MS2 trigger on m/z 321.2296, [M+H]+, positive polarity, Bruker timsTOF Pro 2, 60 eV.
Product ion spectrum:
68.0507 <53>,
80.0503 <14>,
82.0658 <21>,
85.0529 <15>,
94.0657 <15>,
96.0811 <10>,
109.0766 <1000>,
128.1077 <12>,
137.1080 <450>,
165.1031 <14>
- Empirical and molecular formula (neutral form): C17H28N4O2
- What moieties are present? amide, tertiary amine, morpholine, pyrazole
- Annotated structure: CCn1nc(C)c(CC(=O)NCC2CN(C3CC3)CCO2)c1C
